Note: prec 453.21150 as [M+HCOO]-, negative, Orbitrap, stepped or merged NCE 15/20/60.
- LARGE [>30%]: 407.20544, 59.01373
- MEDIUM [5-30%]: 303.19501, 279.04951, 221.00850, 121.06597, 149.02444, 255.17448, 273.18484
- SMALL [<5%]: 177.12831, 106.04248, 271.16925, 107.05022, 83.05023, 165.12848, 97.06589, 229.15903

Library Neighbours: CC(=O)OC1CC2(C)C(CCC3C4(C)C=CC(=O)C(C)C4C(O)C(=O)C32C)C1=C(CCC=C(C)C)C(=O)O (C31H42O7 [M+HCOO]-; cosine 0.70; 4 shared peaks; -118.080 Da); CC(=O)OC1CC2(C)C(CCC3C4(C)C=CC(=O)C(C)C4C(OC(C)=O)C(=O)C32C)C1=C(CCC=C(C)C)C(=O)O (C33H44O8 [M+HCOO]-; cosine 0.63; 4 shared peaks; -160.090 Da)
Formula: C22H32O7
Precursor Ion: C23H33O9-
Fragments: 407.20544 C22H31O7-; 303.19501 C19H27O3-; 149.02444 C8H5O3-; 121.06597 C8H9O-; 59.01373 C2H3O2-
Class: Naphthofurans
Smiles: C1(C)C2=CC(=O)OC2(O)CC2C1C(O)C(OC(C)=O)C1C(C)(CO)CCCC21C
